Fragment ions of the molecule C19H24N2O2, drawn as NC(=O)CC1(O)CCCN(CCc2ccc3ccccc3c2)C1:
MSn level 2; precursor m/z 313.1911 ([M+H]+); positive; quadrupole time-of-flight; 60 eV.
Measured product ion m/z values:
77.039/63 = C6H5+ | 96.082/44 = C6H10N+ | 112.077/32 = C6H10NO+ | 115.055/327 | 127.055/384 = C10H7+ | 128.063/315 = C10H8+ | 129.070/399 = C10H9+ | 152.062/142 = C12H8+ | 153.070/844 = C12H9+ | 154.078/465 = C12H10+ | 155.086/1000 = C12H11+
Ion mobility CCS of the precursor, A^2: 172.6
